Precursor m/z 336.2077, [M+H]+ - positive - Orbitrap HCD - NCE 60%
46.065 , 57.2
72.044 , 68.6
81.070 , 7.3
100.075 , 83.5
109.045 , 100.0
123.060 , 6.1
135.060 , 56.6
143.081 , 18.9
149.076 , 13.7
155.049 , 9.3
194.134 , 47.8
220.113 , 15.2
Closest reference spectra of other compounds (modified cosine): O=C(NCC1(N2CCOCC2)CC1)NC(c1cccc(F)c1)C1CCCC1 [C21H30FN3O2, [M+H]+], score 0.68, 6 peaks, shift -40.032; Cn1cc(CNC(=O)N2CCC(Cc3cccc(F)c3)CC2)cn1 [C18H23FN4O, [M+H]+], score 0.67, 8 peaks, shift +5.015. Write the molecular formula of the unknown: C18H26FN3O2. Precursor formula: C18H27FN3O2+. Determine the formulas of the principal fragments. 135.060 C9H8F+, 109.045 C7H6F+, 100.075 C5H10NO+, 72.044 C3H6NO+, 46.065 C2H8N+. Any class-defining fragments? 109.045 = fluorobenzyl. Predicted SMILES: CN(C)C(=O)CCNC(=O)N1CCC(Cc2cccc(F)c2)CC1.
